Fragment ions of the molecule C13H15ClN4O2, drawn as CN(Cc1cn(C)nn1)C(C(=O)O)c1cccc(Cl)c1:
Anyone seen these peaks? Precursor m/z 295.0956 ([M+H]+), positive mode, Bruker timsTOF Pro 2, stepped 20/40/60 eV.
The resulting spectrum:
mass = 295.0958 267.0903 249.0902 221.0845 200.0477 169.0056 154.0421 141.0106 127.0978 113.0155 99.0921 98.0838 97.0765 96.0559 86.0606 77.0390 68.0501
Relative = 34 11 80 10 54 20 100 16 8 14 6 8 22 6 5 23 50
Collision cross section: 166.8
